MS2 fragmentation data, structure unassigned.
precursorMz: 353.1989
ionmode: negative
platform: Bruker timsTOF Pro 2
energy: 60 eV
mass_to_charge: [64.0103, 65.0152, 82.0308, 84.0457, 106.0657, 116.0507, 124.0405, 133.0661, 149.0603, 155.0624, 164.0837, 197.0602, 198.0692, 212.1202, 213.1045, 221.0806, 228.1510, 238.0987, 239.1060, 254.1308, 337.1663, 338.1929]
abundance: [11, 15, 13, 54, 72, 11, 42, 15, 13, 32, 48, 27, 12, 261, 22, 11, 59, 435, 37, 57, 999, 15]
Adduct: [M-H]-
Formula: C20H26N4O2
Smiles: Cc1ccc(-n2nc(C(C)(C)C)cc2NC(=O)CN2CCCC2=O)cc1
